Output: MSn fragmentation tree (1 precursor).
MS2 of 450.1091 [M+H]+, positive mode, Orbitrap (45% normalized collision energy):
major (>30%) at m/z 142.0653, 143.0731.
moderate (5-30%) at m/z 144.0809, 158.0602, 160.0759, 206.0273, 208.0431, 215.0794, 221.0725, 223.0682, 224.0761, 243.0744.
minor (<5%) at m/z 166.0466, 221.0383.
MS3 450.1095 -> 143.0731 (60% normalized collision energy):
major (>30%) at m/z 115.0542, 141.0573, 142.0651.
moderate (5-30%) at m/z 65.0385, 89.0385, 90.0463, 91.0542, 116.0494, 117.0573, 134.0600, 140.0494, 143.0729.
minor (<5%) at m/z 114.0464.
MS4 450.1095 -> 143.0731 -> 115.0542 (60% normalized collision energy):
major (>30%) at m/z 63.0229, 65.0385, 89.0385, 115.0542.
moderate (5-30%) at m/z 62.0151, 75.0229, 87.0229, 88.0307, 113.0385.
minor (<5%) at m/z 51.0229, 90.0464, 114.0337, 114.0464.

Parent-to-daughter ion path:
C21H19F3N3O3S+ -(C11H10F3N2O3S)-> C10H9N+ -(CH2N)-> C9H7+
Top-ranked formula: C21H18F3N3O3S
Resolved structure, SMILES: c1ccc2c(S(=O)(=O)N3CCNC(=O)C3c3ccc(C(F)(F)F)cc3)c(C)ccc2n1
